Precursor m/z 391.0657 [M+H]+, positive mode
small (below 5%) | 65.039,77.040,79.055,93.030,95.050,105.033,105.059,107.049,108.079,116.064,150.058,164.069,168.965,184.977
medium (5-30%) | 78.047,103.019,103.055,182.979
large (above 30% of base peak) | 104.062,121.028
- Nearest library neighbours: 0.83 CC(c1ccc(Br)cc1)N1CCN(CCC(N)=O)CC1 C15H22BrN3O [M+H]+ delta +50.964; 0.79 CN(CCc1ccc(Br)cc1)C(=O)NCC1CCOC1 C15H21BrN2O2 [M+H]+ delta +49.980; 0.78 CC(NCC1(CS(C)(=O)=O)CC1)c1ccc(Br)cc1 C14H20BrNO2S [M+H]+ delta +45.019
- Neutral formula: C18H19BrN2O3
- Which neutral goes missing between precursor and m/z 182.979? C10H12N2O3
- Propose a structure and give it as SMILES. CNC(=O)c1ccc(OCC(=O)NC(C)c2ccc(Br)cc2)cc1
- Which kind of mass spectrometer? Bruker timsTOF Pro 2
- Which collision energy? 60 eV
- CCS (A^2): 175.9
